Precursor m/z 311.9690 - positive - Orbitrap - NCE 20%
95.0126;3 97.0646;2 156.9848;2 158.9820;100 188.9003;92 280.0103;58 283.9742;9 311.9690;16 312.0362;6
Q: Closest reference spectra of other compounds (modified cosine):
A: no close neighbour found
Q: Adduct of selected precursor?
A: [M+H-H2O]+
Q: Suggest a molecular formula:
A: C12H12BrNO3S
